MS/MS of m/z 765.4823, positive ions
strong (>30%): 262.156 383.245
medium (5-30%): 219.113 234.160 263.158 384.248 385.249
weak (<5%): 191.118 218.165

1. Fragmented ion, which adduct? [2M+H]+
2. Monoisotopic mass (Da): 382.2369
3. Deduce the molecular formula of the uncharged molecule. C22H30N4O2
4. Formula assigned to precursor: C44H61N8O4+
5. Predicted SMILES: C1CCNCC1(C#N)C(=O)NCC1(C(=O)Nc2ccc(C)c(C)c2)CCCC1
6. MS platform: Bruker timsTOF Pro 2
7. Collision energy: stepped 20/40/60 eV
8. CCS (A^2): 277.2
